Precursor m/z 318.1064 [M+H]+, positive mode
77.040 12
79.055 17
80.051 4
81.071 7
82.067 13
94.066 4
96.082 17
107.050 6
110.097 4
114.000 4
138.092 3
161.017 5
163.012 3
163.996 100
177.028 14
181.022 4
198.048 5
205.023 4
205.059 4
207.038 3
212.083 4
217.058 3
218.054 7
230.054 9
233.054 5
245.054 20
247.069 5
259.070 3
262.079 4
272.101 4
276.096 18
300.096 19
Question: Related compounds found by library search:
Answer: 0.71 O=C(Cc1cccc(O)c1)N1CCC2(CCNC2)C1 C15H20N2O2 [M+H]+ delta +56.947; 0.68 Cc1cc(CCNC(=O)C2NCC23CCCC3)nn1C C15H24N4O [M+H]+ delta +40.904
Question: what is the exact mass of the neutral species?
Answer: 317.0987
Question: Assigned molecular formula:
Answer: C13H14F3N3O3
Question: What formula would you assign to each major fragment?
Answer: 300.096 C13H13F3N3O2+, 276.096 C11H13F3N3O2+, 245.054 C10H8F3N2O2+, 230.054 C9H7F3N3O+, 177.028 C6H4F3N2O+, 163.996 C5HF3NO2+, 96.082 C6H10N+, 82.067 C5H8N+
Question: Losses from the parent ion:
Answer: H2O (water) to 300.096
Question: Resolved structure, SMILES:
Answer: CN1CC2CCC(CC1=O)N2C(=O)c1ncoc1C(F)(F)F
Question: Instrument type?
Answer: Bruker timsTOF Pro 2
Question: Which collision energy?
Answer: 40 eV
Question: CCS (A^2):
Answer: 161.0
